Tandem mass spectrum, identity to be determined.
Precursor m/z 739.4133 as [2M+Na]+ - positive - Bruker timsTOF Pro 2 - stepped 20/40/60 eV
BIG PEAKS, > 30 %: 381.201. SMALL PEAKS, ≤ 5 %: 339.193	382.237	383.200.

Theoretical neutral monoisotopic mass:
358.2117
Ion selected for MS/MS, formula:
C36H52N12NaO4+
Candidate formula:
C18H26N6O2
SMILES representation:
CC(=O)NC1(c2nc(C)no2)CCN(Cc2ccn(C3CCCC3)n2)C1
